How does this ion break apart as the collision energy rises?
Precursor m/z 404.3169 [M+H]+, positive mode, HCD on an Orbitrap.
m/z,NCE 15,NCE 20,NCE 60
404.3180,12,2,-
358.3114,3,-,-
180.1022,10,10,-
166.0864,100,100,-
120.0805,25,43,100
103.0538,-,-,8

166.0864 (C9H12NO2+) is most intense at low collision energy but is overtaken by 120.0805 (C8H10N+) at high collision energy.
Question: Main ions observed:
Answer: 180.1022 C10H14NO2+; 166.0864 C9H12NO2+; 120.0805 C8H10N+
Question: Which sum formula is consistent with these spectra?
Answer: C25H41NO3
Question: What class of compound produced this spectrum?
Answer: Carboxylic acids and derivatives / Amino acids, peptides, and analogues
Question: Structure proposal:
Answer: CC(C)CCCCCCCCCCCCC(=O)NC(Cc1ccccc1)C(=O)O
